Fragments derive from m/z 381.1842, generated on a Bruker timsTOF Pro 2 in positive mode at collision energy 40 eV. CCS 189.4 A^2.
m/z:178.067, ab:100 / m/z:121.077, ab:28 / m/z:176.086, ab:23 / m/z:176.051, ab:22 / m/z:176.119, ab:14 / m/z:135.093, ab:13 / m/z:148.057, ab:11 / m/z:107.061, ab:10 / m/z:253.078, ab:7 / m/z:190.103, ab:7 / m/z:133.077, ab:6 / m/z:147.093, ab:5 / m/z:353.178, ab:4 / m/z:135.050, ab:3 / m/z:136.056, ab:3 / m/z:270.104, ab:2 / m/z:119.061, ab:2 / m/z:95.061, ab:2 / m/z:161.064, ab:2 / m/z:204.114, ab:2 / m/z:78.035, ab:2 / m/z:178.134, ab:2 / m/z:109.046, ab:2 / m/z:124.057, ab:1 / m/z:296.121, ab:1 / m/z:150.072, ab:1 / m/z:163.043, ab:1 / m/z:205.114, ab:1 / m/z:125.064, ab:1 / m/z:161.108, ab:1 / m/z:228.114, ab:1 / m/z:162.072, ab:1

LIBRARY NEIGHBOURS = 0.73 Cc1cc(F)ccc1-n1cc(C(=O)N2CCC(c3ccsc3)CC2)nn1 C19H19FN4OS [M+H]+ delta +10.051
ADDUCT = [M+H]+
FORMULA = C20H21FN6O
SMILES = Cc1cc(F)ccc1-n1cc(C(=O)N2CCCN(c3ccccn3)CC2)nn1
